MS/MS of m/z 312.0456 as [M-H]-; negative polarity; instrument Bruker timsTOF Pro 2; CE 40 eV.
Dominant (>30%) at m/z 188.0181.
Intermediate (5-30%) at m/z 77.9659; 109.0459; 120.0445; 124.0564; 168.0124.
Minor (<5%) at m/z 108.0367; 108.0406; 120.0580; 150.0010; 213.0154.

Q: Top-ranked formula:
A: C12H12FN3O4S
Q: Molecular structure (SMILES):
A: Cc1cccc(S(=O)(=O)Nc2cc(C(=O)O)n(C)n2)c1F
Q: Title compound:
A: 3-(2-fluoro-3-methylbenzenesulfonamido)-1-methyl-1H-pyrazole-5-carboxylic acid
